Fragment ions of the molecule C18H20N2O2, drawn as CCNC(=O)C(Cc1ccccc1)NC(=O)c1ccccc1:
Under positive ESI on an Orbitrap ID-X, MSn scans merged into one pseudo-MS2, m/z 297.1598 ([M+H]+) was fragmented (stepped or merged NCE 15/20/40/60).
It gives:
46.065;0.04 51.023;0.25 53.039;0.02 77.039;0.28 95.049;0.33 105.033;1.00 224.107;0.38 252.102;0.14
